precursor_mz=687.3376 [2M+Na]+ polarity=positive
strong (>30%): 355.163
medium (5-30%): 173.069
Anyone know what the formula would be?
C18H24N2O4
What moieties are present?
carboxylic acid, amide, benzene ring
Which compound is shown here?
2-[1-({[2-(methylcarbamoyl)phenyl]carbamoyl}methyl)cyclohexyl]acetic acid
Structure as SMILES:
CNC(=O)c1ccccc1NC(=O)CC1(CC(=O)O)CCCCC1
Instrument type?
Bruker timsTOF Pro 2
Energy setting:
40 eV
Collision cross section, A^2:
257.5
